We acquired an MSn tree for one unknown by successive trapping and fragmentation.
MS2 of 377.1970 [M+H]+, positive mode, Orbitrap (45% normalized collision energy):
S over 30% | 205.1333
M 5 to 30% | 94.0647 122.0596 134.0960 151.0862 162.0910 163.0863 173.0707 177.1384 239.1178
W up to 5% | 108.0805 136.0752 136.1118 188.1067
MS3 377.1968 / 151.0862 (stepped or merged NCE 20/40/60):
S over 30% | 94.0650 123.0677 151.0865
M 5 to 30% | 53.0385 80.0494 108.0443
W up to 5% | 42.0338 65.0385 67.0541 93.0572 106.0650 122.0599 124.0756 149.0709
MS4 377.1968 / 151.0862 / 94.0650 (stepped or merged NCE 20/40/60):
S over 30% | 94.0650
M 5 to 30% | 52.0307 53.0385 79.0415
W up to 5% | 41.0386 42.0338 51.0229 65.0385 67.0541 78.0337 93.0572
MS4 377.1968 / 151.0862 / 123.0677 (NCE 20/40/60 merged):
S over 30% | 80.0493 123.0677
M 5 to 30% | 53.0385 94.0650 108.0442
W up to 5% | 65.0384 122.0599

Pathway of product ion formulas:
C22H25N4O2+, minus C14H14N2O gives C8H11N2O+, minus C2H3NO gives C6H8N+
C22H25N4O2+, minus C14H14N2O gives C8H11N2O+, minus CH2N gives C7H9NO+
{"formula": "C22H24N4O2", "smiles": "Cn1ccc(CN2CCC(n3nc(-c4ccccc4)ccc3=O)CC2)cc1=O"}
